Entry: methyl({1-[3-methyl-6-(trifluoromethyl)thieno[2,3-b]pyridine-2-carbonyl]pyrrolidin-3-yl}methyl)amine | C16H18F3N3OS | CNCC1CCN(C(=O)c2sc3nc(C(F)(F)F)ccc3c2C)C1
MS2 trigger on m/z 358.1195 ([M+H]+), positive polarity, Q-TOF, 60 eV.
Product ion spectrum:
DOMINANT (>30%):
244.0044, 172.0374, 216.0096, 152.0312
INTERMEDIATE (5-30%):
196.0036, 166.0127
MINOR (<5%):
146.0066, 189.9942, 102.0339
Collision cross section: 184.4
